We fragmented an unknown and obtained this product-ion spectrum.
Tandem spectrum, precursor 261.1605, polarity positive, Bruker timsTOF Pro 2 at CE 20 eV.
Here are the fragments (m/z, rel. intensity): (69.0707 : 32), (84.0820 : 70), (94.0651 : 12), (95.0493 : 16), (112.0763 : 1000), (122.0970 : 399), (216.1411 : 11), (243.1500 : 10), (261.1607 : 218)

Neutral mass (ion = [M+H]+): 261.1605 - 1.0073 = 260.1532 Da.
formula_candidates=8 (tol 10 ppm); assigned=C15H20N2O2; error=+2.9 ppm; rdbe=7
Diagnostic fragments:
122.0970 C8H12N+, loss of C7H9NO2
112.0763 C6H10NO+, loss of C9H11NO
84.0820 C5H10N+, loss of C10H11NO2
69.0707 C5H9+, loss of C10H12N2O2
Parts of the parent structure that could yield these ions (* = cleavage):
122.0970 *Nc1ccc(C)cc1C
112.0763 *C1CCCCC(=O)N1
Assigned: N-(2,4-dimethylphenyl)-7-oxoazepane-2-carboxamide / C15H20N2O2 / Cc1ccc(NC(=O)C2CCCCC(=O)N2)c(C)c1
